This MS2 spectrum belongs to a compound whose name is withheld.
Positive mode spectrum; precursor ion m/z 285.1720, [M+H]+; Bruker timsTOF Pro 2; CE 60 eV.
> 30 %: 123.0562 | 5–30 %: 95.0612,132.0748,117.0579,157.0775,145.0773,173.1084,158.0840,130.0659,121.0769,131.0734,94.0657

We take [M+H]+, so the intact neutral weighs 285.1720 - 1.0073 = 284.1647 Da.
Accurate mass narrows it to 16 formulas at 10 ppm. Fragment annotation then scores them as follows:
C13H21FN4O2 -0.5 ppm, 67%
C14H25N2O2P -2.3 ppm, 67%
C16H20N4O +3.6 ppm, 92%
Of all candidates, C16H20N4O explains the product ions best (+3.6 ppm, RDBE 9).
Peak-by-peak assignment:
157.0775 C10H9N2+, loss of C6H12N2O
145.0773 C9H9N2+, loss of C7H12N2O
123.0562 C6H7N2O+, loss of C10H14N2
117.0579 C8H7N+, loss of C8H14N3O
95.0612 C5H7N2+, loss of C11H14N2O
Putative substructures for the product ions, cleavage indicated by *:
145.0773 *c1cn(*)nc1C1CCCCC1
123.0562 *C(=O)Nc1ccncc1
95.0612 *Nc1ccncc1
Output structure Cn1cc(C(=O)Nc2ccncc2)c(C2CCCCC2)n1, formula C16H20N4O.
